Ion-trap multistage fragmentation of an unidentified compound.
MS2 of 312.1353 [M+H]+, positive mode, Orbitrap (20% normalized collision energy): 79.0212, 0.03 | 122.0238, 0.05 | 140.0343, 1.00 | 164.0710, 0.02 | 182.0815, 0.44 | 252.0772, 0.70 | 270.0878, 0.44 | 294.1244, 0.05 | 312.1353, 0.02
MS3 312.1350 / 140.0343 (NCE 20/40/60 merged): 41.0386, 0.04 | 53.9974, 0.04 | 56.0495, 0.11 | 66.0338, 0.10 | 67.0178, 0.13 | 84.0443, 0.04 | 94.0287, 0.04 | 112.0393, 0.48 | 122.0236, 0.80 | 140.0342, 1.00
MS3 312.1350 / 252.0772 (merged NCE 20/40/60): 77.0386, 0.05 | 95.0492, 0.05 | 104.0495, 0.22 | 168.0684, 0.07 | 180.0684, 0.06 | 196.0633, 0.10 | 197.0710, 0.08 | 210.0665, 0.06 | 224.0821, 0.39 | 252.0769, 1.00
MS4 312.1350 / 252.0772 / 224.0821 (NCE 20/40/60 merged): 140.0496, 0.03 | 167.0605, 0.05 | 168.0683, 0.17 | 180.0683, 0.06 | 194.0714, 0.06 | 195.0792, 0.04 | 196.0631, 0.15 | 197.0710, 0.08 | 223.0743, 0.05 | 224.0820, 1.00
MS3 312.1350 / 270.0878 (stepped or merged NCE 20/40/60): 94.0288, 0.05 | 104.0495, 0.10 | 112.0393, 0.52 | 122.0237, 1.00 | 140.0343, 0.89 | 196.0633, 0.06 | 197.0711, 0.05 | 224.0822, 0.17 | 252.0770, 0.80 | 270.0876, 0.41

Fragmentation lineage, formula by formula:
C17H18N3O3+, minus C3H8O gives C14H10N3O2+, minus CO gives C13H10N3O+
C17H18N3O3+, minus C3H6 gives C14H12N3O3+
formula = C17H17N3O3
smiles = C(=O)(Nc1ccc2c(c1)CC(=O)N2)c1cccnc1OC(C)C
